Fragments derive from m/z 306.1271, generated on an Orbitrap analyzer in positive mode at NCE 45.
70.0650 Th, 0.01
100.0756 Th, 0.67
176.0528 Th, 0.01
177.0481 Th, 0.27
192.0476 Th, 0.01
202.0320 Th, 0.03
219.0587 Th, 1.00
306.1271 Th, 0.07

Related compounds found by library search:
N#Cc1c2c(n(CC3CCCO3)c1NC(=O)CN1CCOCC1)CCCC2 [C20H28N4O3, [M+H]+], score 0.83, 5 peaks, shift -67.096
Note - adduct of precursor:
[M+H]+
Possible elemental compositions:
C15H19N3O2S (+0.1 ppm), C13H21FNO4P (+2.0 ppm), C8H19N9S2 (-2.2 ppm), C8H22ClFN5O2P (+4.8 ppm); 20 CHNOPSFCl formulas within 5 ppm
Best-fit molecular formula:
C15H19N3O2S
Formula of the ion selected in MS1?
C15H20N3O2S+
Which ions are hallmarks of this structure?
100.0756 = methylene-morpholinium
Annotation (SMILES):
O=c1[nH]c(CN2CCOCC2)nc2sc3c(c12)CCCC3
